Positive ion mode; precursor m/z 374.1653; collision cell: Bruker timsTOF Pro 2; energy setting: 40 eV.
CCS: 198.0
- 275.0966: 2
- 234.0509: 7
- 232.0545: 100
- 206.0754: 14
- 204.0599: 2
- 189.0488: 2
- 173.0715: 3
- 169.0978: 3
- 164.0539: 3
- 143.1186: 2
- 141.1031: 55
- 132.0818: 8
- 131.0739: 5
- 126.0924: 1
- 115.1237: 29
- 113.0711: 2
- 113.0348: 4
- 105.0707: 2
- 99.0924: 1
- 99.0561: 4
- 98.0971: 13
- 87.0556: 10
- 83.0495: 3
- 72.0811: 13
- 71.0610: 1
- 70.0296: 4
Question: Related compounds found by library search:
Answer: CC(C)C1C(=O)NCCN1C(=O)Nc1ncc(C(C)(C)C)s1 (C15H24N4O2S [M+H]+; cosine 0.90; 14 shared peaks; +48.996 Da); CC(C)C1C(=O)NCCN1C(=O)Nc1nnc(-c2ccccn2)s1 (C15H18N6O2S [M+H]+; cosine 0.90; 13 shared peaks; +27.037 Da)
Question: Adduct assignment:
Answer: [M+H]+
Question: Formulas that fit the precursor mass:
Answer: C18H23N5O2S (+2.1 ppm), C16H25FN3O4P (+3.6 ppm), C13H23F4N5OS (+5.6 ppm), C15H27N5O2S2 (-7.0 ppm); 74 CHNOPSFCl formulas within 10 ppm
Question: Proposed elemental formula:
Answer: C18H23N5O2S
Question: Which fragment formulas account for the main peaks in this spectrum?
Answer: 232.0545 C11H10N3OS+; 206.0754 C10H12N3S+; 141.1031 C7H13N2O+; 115.1237 C6H15N2+; 98.0971 C6H12N+
Question: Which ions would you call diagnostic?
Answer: 72.0811 = valine immonium
Question: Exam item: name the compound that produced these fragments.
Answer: N-[5-(3,5-dimethylphenyl)-1,3,4-thiadiazol-2-yl]-3-oxo-2-(propan-2-yl)piperazine-1-carboxamide
Question: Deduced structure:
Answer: Cc1cc(C)cc(-c2nnc(NC(=O)N3CCNC(=O)C3C(C)C)s2)c1
